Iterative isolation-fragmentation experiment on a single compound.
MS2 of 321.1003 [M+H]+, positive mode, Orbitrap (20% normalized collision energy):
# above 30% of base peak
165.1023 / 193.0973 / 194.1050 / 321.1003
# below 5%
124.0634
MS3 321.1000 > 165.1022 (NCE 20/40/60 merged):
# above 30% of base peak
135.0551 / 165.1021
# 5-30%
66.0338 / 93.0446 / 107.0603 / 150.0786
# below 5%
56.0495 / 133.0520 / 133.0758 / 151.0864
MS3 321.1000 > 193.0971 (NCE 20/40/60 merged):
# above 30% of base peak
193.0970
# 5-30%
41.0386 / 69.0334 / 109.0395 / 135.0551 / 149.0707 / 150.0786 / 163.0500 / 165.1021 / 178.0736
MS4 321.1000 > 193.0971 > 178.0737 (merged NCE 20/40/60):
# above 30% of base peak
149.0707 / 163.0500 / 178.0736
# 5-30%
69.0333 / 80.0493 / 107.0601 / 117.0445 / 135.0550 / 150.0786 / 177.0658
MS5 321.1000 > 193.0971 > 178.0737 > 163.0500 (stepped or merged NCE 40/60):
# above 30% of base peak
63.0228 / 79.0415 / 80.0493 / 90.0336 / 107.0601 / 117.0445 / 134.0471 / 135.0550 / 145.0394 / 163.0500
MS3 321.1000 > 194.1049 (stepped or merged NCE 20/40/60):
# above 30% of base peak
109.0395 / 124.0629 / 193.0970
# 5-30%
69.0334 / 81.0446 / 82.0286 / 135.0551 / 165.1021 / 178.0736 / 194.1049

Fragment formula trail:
C16H18ClN2O3+ -(C7H5ClO2)-> C9H13N2O+
C16H18ClN2O3+ -(C6H5ClO)-> C10H13N2O2+ -(CH3)-> C9H10N2O2+ -(CH3)-> C8H7N2O2+
C16H18ClN2O3+ -(C6H4ClO)-> C10H14N2O2+
{"formula": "C16H17ClN2O3", "smiles": "COc1ccc(NC(=O)C(C)(C)Oc2ccc(Cl)cc2)cn1"}
